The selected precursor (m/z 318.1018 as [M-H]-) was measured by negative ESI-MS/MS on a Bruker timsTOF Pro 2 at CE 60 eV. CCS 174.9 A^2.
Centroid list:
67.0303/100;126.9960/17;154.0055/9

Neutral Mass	319.1088
Candidate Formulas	C7H20ClFN7O2P (+0.7 ppm), C16H18ClN3O2 (+1.0 ppm), C11H21ClF3N3S (-1.9 ppm), C12H14ClN9 (+9.4 ppm); 55 CHNOPSFCl formulas within 10 ppm
Formula	C16H18ClN3O2
Rdbe	9
Name	N-(8-chloro-2,3,4,5-tetrahydro-1-benzoxepin-5-yl)-3-(1H-pyrazol-1-yl)propanamide
Smiles	C1CCC(NC(=O)CCn2cccn2)c2ccc(Cl)cc2O1
